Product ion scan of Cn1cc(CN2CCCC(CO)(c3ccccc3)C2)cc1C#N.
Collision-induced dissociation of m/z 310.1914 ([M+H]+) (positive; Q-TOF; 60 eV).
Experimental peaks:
65.039	5
78.034	8
92.050	23
103.030	8
118.053	6
119.061	100
